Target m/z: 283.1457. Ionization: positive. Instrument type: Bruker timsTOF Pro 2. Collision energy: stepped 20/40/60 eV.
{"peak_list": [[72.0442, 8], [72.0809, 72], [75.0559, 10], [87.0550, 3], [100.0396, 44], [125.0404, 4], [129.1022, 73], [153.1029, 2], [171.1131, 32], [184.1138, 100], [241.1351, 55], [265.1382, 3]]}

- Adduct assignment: [M+H]+
- Exact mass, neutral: 282.1380
- Can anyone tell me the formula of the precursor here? C14H20FN2O3+
- Annotate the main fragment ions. 241.1351 C12H18FN2O2+; 184.1138 C10H15FNO+; 129.1022 C6H13N2O+; 100.0396 C4H6NO2+; 72.0809 C4H10N+
- Interpret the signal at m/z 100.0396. C4H6NO2+
- What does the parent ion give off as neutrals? C2H2O (ketene) to 241.1351
- Give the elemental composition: C14H19FN2O3
- Determine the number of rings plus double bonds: 6
- What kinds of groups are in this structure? amide, benzene ring, aryl fluoride
- Annotated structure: CCC(CNC(=O)CNC(C)=O)Oc1cccc(F)c1
